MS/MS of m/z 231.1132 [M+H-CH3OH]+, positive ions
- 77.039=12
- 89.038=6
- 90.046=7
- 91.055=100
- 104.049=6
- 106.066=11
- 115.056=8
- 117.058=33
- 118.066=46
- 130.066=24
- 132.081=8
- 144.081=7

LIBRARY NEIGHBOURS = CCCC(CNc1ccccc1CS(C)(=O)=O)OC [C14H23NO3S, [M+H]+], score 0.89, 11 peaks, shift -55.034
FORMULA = C14H18N2O3
DIAGNOSTIC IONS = 91.055 = benzyl/tropylium; 77.039 = phenyl
RDBE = 7
SMILES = COC(=O)NCC(=O)N1CCCCc2ccccc21
NAME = methyl N-[2-oxo-2-(2,3,4,5-tetrahydro-1H-1-benzazepin-1-yl)ethyl]carbamate
INSTRUMENT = Bruker timsTOF Pro 2
COLLISION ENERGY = 60 eV
CCS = 149.2
